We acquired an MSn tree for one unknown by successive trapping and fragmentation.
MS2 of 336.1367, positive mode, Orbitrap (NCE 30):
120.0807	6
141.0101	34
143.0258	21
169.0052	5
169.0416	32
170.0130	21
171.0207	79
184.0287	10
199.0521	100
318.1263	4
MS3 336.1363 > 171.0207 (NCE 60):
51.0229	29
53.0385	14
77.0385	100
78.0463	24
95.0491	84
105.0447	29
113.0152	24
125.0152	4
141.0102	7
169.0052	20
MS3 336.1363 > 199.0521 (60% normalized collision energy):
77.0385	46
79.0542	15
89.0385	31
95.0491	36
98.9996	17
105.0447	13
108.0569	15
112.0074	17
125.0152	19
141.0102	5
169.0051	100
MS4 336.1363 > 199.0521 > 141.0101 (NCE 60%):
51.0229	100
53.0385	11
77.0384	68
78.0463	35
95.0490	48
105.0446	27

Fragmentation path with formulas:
C18H23ClNO3+ -(C10H15NO)-> C8H8ClO2+
C18H23ClNO3+ -(C8H11NO)-> C10H12ClO2+ -(C3H6O)-> C7H6ClO+
Which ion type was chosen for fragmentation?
[M+H]+
Formula:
C18H22ClNO3
Tentative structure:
CCOc1c(CNCC(O)c2ccccc2)cc(Cl)cc1OC
